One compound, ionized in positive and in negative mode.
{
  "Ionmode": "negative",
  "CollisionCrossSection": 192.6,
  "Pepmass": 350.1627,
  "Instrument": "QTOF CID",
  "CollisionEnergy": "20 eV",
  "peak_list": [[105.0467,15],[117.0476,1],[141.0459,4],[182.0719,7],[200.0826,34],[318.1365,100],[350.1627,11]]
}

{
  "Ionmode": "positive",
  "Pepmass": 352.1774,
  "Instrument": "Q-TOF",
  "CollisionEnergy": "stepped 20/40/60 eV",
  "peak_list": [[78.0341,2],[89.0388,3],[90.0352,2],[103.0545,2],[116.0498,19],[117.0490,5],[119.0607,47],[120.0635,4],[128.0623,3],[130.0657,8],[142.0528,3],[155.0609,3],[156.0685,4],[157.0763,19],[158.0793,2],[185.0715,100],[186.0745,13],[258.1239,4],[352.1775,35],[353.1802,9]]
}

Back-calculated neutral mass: 351.1700 from 350.1627 as [M-H]-; 351.1701 from 352.1774 as [M+H]+.
Based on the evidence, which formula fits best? C19H21N5O2. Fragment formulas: from the [M+H]+ precursor, 185.0715 C11H9N2O+; 157.0763 C10H9N2+; 130.0657 C9H8N+; 119.0607 C7H7N2+; 116.0498 C8H6N+. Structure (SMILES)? N1(C(=O)c2ccc(-n3ccc(C)n3)cc2)CC(OC)CC1c1ncc[nH]1.
